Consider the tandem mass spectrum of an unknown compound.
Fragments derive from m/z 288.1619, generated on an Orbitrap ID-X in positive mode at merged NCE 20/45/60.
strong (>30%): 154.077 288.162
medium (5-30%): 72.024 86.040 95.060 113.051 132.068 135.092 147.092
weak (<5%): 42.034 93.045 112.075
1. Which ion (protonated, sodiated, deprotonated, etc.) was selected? [M+H]+
2. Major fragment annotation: 154.077 C7H9FN3+, 147.092 C9H11N2+, 135.092 C8H11N2+, 113.051 C5H6FN2+, 95.060 C5H7N2+
3. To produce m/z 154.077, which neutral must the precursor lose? C8H10N2
4. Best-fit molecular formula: C15H18FN5
5. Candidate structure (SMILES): Cc1cc(C)nc(C2CN(c3nc(C)nc(C)c3F)C2)n1
